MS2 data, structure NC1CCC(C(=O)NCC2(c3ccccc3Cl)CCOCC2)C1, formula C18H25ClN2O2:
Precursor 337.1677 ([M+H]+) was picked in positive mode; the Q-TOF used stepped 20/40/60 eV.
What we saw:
{67.0545, 12}
{69.0701, 8}
{112.0759, 33}
{125.0155, 49}
{163.0311, 16}
{165.0467, 9}
{191.0622, 12}
{209.0729, 9}
{226.0997, 23}
{337.1683, 100}
Collision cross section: 182.1
